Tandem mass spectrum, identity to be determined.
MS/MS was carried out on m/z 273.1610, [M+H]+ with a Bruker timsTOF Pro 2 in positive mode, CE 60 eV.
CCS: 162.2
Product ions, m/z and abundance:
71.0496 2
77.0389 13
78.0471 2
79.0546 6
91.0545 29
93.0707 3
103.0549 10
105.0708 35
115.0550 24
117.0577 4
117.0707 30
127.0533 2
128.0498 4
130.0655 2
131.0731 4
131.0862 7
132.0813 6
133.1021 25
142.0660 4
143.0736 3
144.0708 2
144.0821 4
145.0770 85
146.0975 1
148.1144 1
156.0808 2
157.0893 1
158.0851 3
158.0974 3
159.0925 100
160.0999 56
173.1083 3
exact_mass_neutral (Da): 272.1525
Best-matching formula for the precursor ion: C16H21N2O2+
Determine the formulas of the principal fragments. 160.0999 C10H12N2+, 159.0925 C10H11N2+, 133.1021 C10H13+, 117.0707 C9H9+, 115.0550 C9H7+, 105.0708 C8H9+, 91.0545 C7H7+, 77.0389 C6H5+
Propose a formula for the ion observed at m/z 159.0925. C10H11N2+
The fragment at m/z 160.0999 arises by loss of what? C6H9O2
Are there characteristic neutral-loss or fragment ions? 91.0545 = benzyl/tropylium; 77.0389 = phenyl
Molecular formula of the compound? C16H20N2O2
RDBE: 8
Can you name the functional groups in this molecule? benzene ring
What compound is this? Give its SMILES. Cc1cc(C)c(Cc2noc(C3CCCO3)n2)c(C)c1
